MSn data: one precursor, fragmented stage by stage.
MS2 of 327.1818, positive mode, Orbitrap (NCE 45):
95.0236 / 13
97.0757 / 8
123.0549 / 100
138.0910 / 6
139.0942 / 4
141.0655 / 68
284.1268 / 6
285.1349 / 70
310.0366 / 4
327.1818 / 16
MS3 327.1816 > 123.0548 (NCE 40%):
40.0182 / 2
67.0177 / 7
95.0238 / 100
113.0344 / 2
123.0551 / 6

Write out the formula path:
C18H23N4O2+ -(C12H16N2O)-> C6H7N2O+
{"adduct": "[M+H]+", "formula": "C18H22N4O2", "smiles": "CCCN1C(=O)CCc2cc(NC(=O)c3ccn(CC)n3)ccc21", "name": "1-ETHYL-N-(2-OXO-1-PROPYL-1,2,3,4-TETRAHYDROQUINOLIN-6-YL)-1H-PYRAZOLE-3-CARBOXAMIDE"}
